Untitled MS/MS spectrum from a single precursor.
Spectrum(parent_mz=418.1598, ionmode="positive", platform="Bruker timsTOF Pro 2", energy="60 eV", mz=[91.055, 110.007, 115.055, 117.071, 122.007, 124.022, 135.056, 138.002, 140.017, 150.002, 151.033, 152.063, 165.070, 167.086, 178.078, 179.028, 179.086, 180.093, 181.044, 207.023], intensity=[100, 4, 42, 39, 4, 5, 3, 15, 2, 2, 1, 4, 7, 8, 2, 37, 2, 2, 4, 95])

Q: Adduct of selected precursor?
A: [M+H]+
Q: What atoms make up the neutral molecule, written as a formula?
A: C24H23N3O2S
Q: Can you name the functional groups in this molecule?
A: amide; benzene ring; thiophene; pyrimidine
Q: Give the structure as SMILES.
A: Cc1c(C(=O)NCC(C)(c2ccccc2)c2ccccc2)sc2ncn(C)c(=O)c12
Q: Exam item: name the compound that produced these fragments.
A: N-(2,2-diphenylpropyl)-3,5-dimethyl-4-oxo-3H,4H-thieno[2,3-d]pyrimidine-6-carboxamide
